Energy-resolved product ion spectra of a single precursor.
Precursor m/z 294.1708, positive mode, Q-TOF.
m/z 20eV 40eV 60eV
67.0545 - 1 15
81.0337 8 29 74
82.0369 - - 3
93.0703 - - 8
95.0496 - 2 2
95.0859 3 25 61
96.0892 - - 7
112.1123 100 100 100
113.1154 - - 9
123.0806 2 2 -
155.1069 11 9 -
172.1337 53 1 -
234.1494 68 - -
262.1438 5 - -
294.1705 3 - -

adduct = [M+H]+
formula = C16H23NO4
smiles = COC(=O)C1(NC(=O)CCc2ccco2)CCCCCC1
name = methyl 1-[3-(furan-2-yl)propanamido]cycloheptane-1-carboxylate
